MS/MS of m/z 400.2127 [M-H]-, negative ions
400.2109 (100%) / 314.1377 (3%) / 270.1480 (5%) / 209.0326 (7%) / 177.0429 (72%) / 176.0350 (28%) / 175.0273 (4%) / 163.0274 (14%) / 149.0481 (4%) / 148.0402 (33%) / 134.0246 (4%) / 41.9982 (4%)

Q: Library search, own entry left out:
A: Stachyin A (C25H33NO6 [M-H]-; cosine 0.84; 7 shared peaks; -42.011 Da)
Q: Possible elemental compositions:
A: C23H31NO5 (-0.6 ppm), C14H33F2N7S2 (-1.8 ppm), C16H34ClF2N5S (+2.1 ppm), C16H37ClN3O4P (-2.6 ppm), C16H36FN3O3S2 (+4.4 ppm); 28 CHNOPSFCl formulas within 5 ppm
Q: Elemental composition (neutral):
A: C23H31NO5
Q: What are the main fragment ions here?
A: 177.0429 C9H7NO3-, 176.0350 C9H6NO3-, 148.0402 C8H6NO2-
Q: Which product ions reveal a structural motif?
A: 41.9982 = cyanate
Q: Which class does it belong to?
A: Isoindoles and derivatives / Isoindolines
Q: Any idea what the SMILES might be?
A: CC1CCC2C(C)(C)C(O)C(O)CC2(C)C12Cc1c(O)cc3c(c1O2)CNC3=O
Q: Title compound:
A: Chartarlactam J
Q: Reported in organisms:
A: Stachybotrys chartarum
Q: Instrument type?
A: Orbitrap ID-X
Q: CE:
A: NCE 20/60 merged
